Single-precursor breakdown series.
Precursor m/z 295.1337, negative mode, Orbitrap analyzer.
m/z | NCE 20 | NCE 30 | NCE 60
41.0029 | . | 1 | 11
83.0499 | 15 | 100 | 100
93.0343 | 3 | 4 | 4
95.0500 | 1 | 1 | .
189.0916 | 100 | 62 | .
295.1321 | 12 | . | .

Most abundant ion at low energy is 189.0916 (C12H13O2-); at high energy it is 83.0499 (C5H7O-).
Adduct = [M-H]-
Fragments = 189.0916 C12H13O2-, 83.0499 C5H7O-, 41.0029 C2HO-
Formula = C19H20O3
Smiles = O=C(C=CCCc1ccc(O)cc1)CCc1ccc(O)cc1
Name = Platyphyllenone
Main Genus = Alnus
